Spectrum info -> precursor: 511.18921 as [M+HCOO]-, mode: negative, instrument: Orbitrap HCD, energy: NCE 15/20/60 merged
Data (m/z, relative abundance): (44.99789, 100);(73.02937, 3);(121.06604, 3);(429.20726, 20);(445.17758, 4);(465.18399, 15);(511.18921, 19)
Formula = C25H32ClFO5
Class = Lipids and lipid-like molecules > Steroids and steroid derivatives > Pregnane steroids
Smiles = CCC(=O)OC1(C(=O)CCl)C(C)CC2C3CCC4=CC(=O)C=CC4(C)C3(F)C(O)CC21C
Name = Clobetasol propionate
